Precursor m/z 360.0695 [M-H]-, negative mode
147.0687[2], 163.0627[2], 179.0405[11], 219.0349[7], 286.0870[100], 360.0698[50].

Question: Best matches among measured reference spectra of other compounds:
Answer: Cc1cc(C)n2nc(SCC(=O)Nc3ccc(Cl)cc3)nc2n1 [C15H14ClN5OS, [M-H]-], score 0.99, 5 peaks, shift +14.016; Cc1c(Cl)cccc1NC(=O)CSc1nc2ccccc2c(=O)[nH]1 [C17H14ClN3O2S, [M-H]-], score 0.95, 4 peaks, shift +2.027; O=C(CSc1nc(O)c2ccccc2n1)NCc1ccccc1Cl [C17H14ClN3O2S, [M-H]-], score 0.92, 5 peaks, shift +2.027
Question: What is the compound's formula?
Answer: C16H16ClN5OS
Question: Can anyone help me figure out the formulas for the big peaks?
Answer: 219.0349 C9H7N4OS-; 179.0405 C7H7N4S-
Question: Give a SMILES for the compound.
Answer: c1(Cl)cc(NC(=O)CSc2nnc3nc(C)cc(C)n23)ccc1C
Question: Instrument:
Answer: Bruker timsTOF Pro 2
Question: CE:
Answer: 20 eV
Question: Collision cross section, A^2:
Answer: 185.1
